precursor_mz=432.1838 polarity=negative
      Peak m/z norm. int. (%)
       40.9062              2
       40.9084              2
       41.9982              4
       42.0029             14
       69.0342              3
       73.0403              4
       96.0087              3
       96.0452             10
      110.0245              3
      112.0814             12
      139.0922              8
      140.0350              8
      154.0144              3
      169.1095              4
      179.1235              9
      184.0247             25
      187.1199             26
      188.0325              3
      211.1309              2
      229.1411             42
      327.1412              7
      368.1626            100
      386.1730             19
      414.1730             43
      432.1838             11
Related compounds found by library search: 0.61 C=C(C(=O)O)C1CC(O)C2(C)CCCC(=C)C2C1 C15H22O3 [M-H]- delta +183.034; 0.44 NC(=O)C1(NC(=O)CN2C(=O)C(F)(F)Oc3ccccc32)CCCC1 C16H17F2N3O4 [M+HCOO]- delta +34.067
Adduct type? [M-H]-
What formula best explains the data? C15H27N7O8
Product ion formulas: 414.1730 C15H24N7O7-, 327.1412 C12H19N6O5-, 229.1411 C8H17N6O2-, 184.0247 C7H6NO5-, 169.1095 C7H13N4O-, 140.0350 C6H6NO3-, 96.0452 C5H6NO-, 41.9982 CNO-
Diagnostic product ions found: 41.9982 = cyanate
Predicted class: Amino acids, peptides, and analogues
Give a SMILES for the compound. NC(N)=NCCCC(N)C(=O)NCC(=O)NC(CC(=O)O)C(=O)NC(CO)C(=O)O
Common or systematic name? Arg-gly-asp-ser
Instrument: Orbitrap ID-X
Collision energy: merged NCE 20/30/60
